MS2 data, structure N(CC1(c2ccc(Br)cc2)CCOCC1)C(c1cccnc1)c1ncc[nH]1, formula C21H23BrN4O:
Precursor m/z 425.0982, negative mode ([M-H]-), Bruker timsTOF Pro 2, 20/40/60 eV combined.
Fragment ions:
78.9196; 67
157.0644; 48
158.0718; 19
185.0829; 40
239.0070; 9
425.0980; 100
